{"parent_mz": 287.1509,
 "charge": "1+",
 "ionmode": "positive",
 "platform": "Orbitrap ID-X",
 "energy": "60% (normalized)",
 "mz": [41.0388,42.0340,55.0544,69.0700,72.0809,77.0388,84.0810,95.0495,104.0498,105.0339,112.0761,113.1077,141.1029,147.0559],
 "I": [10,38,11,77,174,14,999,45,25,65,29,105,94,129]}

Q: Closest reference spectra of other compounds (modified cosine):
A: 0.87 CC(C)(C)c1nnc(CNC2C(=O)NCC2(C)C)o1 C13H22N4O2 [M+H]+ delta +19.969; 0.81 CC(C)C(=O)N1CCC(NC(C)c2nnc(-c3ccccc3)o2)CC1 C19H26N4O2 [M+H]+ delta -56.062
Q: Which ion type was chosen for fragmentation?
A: [M+H]+
Q: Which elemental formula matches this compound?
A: C15H18N4O2
Q: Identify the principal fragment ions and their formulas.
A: 147.0559 C8H7N2O+; 141.1029 C7H13N2O+; 113.1077 C6H13N2+; 84.0810 C5H10N+; 72.0809 C4H10N+
Q: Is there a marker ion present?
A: 72.0809 = valine immonium
Q: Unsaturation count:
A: 9
Q: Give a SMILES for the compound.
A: CC1(C)CNC(=O)C1NCc1nnc(-c2ccccc2)o1
